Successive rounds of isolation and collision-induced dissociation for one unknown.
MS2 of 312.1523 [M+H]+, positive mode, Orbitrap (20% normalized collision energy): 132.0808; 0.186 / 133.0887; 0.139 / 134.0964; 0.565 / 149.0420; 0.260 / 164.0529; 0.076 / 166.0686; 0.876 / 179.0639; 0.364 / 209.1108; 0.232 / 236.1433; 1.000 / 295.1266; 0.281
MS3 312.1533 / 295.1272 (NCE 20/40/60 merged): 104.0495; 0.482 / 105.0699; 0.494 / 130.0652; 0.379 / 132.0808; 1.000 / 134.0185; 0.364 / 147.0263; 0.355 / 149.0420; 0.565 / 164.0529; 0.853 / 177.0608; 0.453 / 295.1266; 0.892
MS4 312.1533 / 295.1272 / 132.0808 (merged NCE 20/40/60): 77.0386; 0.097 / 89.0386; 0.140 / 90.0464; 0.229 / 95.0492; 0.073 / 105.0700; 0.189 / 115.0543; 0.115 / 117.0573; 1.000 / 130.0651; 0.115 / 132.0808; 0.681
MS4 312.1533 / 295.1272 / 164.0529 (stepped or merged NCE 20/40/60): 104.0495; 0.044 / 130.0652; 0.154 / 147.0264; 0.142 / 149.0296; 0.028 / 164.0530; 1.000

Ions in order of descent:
C18H22N3S+, minus H3N gives C18H19N2S+, minus C9H9NS gives C9H10N+
C18H22N3S+, minus H3N gives C18H19N2S+, minus C9H9N gives C9H10NS+
formula: C18H21N3S
class: Benzenoids > Benzene and substituted derivatives > Xylenes
smiles: CCC1(c2ccccc2)NC(=S)N(c2ccc(C)c(C)c2)N1
name: 2-(3,4-dimethylphenyl)-5-ethyl-5-phenyl-1,2,4-triazolidine-3-thione
